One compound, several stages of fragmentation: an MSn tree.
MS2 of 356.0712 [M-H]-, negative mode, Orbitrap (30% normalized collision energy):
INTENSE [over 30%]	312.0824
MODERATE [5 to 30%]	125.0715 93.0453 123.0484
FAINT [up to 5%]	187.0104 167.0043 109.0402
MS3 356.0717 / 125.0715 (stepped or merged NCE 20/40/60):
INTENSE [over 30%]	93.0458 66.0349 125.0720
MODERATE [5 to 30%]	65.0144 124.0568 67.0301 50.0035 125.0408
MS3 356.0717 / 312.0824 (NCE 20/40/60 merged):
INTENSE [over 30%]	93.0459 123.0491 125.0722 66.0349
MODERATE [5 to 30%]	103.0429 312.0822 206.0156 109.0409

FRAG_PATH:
C14H15FN3O5S-, minus C8H6FNO4S gives C6H9N2O-
C14H15FN3O5S-, minus CO2 gives C13H15FN3O3S-
What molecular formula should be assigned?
C14H16FN3O5S
In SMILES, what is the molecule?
COCCn1cc(S(=O)(=O)Nc2c(F)ccc(C)c2C(=O)O)cn1
Give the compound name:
3-fluoro-2-[1-(2-methoxyethyl)-1H-pyrazole-4-sulfonamido]-6-methylbenzoic acid
